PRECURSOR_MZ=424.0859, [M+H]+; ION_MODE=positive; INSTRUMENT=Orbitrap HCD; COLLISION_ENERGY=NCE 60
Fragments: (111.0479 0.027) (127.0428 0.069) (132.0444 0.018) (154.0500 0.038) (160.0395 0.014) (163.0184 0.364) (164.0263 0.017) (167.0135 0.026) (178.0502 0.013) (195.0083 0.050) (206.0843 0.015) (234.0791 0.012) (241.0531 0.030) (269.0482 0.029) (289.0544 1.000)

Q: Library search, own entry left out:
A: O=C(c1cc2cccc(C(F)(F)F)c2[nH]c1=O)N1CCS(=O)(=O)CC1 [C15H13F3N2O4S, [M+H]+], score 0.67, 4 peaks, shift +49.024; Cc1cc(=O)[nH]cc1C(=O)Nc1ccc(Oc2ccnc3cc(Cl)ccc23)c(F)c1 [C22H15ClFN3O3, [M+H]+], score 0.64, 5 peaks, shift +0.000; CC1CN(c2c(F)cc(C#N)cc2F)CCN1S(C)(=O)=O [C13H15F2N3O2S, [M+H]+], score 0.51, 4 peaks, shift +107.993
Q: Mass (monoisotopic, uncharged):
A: 423.0786
Q: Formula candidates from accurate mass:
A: C22H15ClFN3O3 (+0.1 ppm), C10H24Cl2N7O3PS (+2.4 ppm), C13H21Cl2F2N3O6 (+2.5 ppm); 121 CHNOPSFCl formulas within 5 ppm
Q: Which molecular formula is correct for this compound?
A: C22H15ClFN3O3
Q: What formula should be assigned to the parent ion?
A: C22H16ClFN3O3+
Q: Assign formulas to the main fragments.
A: 289.0544 C15H11ClFN2O+
Q: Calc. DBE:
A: 16
Q: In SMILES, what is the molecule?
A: Cc1ccc(C(=O)Nc2ccc(Oc3ccnc4cc(Cl)ccc34)c(F)c2)c(=O)[nH]1
